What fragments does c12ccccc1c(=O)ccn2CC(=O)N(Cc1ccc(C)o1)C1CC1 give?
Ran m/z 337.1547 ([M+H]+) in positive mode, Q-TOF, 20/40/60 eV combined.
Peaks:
Intense: m/z 95.0494 [C6H7O+], 159.0685 [C10H9NO+], 337.1553 [C20H21N2O3+]
Moderate: m/z 130.0657 [C9H8N+], 146.0606 [C9H8NO+], 158.0609 [C10H8NO+], 186.0555 [C11H8NO2+], 243.1133 [C14H15N2O2+], 299.0829
Faint: m/z 70.0652 [C4H8N+], 97.0526 [C5H7NO+], 107.0495 [C7H7O+], 145.0531 [C9H7NO+], 272.0736
